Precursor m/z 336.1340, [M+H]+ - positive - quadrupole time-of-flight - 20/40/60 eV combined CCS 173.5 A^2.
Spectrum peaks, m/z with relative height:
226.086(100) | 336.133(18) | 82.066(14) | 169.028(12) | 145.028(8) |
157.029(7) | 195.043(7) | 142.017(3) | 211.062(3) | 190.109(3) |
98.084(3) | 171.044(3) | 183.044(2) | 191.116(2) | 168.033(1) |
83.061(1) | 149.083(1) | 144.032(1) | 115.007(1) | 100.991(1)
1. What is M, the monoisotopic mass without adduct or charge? 335.1261
2. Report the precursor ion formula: C14H19ClN7O+
3. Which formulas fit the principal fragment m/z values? 226.086 C9H13ClN5+; 195.043 C8H8ClN4+; 190.109 C9H12N5+; 169.028 C6H6ClN4+; 157.029 C5H6ClN4+; 145.028 C4H6ClN4+; 142.017 C5H5ClN3+; 82.066 C5H8N+
4. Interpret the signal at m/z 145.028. C4H6ClN4+
5. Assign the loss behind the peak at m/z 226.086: C5H6N2O
6. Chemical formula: C14H18ClN7O
7. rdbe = 9
8. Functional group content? tertiary amine; piperazine; pyrimidine; aryl chloride
9. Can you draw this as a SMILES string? CN1CCN(c2ncnc(N)c2Cl)CC1c1nc(C2CC2)no1
